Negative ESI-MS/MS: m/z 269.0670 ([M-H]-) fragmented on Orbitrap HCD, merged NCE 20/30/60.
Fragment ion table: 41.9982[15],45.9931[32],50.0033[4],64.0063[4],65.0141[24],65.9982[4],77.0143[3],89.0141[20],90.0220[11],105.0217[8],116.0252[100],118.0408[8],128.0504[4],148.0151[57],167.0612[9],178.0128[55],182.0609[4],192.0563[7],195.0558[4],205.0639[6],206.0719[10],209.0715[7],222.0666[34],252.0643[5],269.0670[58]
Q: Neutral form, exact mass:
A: 270.0753
Q: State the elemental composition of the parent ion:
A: C13H9N4O3-
Q: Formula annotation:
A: C13H10N4O3
Q: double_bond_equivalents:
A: 11
Q: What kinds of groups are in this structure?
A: aniline nitrogen, nitro, benzene ring
Q: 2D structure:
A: O=[N+]([O-])c1ccc(NCc2ccccc2)c2nonc12
